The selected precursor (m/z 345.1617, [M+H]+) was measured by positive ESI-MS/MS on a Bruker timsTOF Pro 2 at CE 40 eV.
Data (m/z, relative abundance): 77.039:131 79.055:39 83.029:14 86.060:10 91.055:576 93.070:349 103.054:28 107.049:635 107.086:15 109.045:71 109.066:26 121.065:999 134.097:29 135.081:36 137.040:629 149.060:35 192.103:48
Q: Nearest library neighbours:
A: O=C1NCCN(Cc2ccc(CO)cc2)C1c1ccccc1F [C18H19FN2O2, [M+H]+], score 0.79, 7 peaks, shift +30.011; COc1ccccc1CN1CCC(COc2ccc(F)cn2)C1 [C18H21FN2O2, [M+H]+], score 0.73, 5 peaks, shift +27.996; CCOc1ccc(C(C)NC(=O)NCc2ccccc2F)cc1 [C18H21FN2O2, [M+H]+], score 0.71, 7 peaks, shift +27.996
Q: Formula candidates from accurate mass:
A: C13H29ClN2O4S (+2.2 ppm), C19H21FN2O3 (+2.3 ppm), C14H27F3N2S2 (-6.8 ppm), C12H26F2N4OS2 (+8.2 ppm), C13H26ClFN2O5 (+8.7 ppm); 62 CHNOPSFCl formulas within 10 ppm
Q: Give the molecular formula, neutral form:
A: C19H21FN2O3
Q: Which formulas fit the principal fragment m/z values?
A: 137.040 C8H6FO+, 121.065 C8H9O+, 107.049 C7H7O+, 93.070 C7H9+, 91.055 C7H7+
Q: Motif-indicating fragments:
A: 109.045 = fluorobenzyl; 91.055 = benzyl/tropylium; 77.039 = phenyl
Q: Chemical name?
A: N-({3-[(ethylcarbamoyl)methoxy]phenyl}methyl)-2-fluoro-5-methylbenzamide
Q: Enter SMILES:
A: c1cc(CNC(=O)c2cc(C)ccc2F)cc(OCC(=O)NCC)c1
